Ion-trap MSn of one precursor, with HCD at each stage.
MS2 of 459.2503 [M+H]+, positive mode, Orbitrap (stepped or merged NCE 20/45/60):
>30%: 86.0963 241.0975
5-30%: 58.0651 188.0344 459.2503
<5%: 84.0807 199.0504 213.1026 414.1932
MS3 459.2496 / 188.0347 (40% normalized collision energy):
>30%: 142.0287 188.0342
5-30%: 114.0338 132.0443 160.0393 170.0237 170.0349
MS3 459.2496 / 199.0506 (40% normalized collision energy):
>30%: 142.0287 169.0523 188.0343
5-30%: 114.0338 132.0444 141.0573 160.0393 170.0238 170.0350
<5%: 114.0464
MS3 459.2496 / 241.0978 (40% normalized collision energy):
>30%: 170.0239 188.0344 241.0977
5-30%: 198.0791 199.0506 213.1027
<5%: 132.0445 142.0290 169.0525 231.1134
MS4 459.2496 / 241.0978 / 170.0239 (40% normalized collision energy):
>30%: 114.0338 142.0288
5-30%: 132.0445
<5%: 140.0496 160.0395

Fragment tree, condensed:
C26H31N6O2+, minus C15H24N4 gives C11H7N2O2+
C26H31N6O2+, minus C12H18N4 gives C14H13N2O2+, minus C4H9N gives C10H4NO2+
{"formula": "C26H30N6O2", "smiles": "CC1CCNC(=O)c2cc3ccc(C(=O)Nc4nc5ccccc5n4CCCN(C)C)cc3n21"}
